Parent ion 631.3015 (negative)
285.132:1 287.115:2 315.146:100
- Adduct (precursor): [2M-H]-
- Chemical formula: C16H20N4O3
- Which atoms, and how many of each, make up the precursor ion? C32H39N8O6-
- Which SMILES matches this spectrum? CCOc1cc(C(=O)NC2CCOC2c2ncn[nH]2)ccc1C
- Which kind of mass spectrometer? Bruker timsTOF Pro 2
- Collision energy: 40 eV
- CCS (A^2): 251.6
